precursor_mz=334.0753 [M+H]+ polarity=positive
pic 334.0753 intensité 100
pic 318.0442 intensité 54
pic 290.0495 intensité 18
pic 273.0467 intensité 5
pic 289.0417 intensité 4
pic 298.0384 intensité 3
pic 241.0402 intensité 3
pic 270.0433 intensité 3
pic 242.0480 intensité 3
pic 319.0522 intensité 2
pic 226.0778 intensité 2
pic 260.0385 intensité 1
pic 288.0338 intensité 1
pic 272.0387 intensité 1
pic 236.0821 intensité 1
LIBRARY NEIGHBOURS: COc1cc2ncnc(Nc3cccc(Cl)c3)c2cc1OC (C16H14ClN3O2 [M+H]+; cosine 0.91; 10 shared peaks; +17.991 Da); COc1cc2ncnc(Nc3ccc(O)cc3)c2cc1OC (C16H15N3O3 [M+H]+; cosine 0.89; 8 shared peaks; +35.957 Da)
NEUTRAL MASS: 333.0680
FORMULA: C16H13ClFN3O2
FRAGMENTS: 318.0442 C15H10ClFN3O2+; 298.0384 C15H9ClN3O2+; 290.0495 C14H10ClFN3O+
SMILES: COc1cc2ncnc(Nc3ccc(Cl)cc3F)c2cc1OC
INSTRUMENT: Orbitrap ID-X
COLLISION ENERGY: merged NCE 20/60
